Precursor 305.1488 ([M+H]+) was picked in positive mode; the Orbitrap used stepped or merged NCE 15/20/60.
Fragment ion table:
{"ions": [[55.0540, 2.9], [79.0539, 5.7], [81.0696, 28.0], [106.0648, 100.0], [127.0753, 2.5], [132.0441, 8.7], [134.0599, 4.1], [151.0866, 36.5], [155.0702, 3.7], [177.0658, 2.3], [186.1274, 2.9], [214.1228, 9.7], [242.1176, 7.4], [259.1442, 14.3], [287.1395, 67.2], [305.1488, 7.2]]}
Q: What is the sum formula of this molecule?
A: C16H20N2O4
Q: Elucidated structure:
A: NC(=O)Cc1ccc(NC(=O)C2CCCC(C(=O)O)C2)cc1
